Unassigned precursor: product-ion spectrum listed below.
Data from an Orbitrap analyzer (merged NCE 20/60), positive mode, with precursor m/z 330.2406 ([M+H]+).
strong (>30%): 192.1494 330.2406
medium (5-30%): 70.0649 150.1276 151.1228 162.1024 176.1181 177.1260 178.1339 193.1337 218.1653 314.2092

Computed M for [M+H]+: 330.2406 - 1.0073 = 329.2333
At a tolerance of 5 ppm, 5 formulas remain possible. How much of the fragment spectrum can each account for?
C19H30F3N +0.9 ppm, 15%
C17H27N7 +1.6 ppm, 95%
C14H28FN7O -1.9 ppm, 82%
C16H32ClN5 -3.9 ppm, 27%
Best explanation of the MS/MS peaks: C17H27N7 (+1.6 ppm, RDBE 8).
Here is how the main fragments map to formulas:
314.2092 C16H24N7+, loss of CH4
218.1653 C13H20N3+, loss of C4H8N4
192.1494 C11H18N3+, loss of C6H10N4
178.1339 C10H16N3+, loss of C7H12N4
177.1260 C10H15N3+, loss of C7H13N4
176.1181 C10H14N3+, loss of C7H14N4
162.1024 C9H12N3+, loss of C8H16N4
151.1228 C9H15N2+, loss of C8H13N5
70.0649 C4H8N+, loss of C13H20N6
Note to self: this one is Cc1nc(N2CCN(CCn3nccn3)CC2)cc(C(C)(C)C)n1, C17H27N7.
